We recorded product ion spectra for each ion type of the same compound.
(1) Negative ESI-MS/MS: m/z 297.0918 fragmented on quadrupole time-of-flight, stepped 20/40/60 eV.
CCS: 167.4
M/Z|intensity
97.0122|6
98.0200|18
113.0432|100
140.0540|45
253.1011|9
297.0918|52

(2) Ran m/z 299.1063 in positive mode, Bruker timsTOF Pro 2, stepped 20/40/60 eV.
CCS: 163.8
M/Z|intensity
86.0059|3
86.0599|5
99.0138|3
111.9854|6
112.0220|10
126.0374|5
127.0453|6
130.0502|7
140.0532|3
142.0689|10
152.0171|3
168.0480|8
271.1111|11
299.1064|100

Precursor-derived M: 298.0991 from 297.0918 as [M-H]-, 298.0990 from 299.1063 as [M+H]+.
Formula	C13H18N2O4S
Fragments	from the [M-H]- precursor, 253.1011 C12H17N2O2S-; 140.0540 C7H10NS-
Smiles	CC(C)(C)c1ncsc1C(=O)N1CCOC(C(=O)O)C1
